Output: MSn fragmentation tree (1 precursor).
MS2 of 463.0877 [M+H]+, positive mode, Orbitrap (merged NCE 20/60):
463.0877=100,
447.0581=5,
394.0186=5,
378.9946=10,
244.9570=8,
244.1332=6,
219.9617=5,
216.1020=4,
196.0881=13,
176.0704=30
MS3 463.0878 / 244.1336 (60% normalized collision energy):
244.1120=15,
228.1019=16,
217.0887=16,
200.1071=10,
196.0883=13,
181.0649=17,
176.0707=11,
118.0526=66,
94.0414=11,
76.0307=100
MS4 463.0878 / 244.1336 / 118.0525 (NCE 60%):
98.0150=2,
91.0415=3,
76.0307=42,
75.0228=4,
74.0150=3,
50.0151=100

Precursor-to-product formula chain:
C21H24IN2O2+, minus C6H6IN gives C15H18NO2+
1. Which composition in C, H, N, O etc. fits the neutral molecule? C21H23IN2O2
2. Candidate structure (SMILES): COc1cc2c(cc1OC)C(Nc1ccc(I)cc1)=NC1(CCCC1)C2
